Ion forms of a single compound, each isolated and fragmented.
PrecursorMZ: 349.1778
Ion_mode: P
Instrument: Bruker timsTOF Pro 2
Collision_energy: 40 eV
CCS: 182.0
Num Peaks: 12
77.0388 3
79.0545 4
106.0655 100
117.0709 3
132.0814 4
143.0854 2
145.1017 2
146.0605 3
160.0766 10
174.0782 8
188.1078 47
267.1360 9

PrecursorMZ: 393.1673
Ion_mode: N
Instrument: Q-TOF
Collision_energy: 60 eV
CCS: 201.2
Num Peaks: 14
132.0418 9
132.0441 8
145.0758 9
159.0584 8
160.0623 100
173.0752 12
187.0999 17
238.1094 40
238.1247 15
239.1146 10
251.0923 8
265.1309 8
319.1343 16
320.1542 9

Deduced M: 348.1705 from 349.1778 as [M+H]+, 348.1691 from 393.1673 as [M+HCOO]-.
FORMULA: C19H20N6O
FRAGMENTS: from the [M+H]+ precursor, 267.1360 C14H15N6+; 188.1078 C12H14NO+; 174.0782 C8H8N5+; 160.0766 C10H10NO+; 106.0655 C7H8N+
SMILES: O=C(Nc1cccc(CNc2cncc(-n3cccn3)n2)c1)C1CCC1
